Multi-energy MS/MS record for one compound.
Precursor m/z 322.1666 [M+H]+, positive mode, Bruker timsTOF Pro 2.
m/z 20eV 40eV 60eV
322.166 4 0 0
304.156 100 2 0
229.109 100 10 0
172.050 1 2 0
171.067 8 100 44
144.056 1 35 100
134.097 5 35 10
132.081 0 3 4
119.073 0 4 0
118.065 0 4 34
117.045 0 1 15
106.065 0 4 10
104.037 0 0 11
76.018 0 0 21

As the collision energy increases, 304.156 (C18H18N5+) gives way to 144.056 (C8H6N3+) as the dominant ion.
fragments: 304.156 C18H18N5+, 229.109 C12H13N4O+, 171.067 C9H7N4+, 144.056 C8H6N3+, 134.097 C9H12N+, 118.065 C8H8N+, 117.045 C7H5N2+, 106.065 C7H8N+
formula: C18H19N5O
smiles: CC(CNc1ccccc1)NC(=O)c1cc(-n2cccn2)ccn1
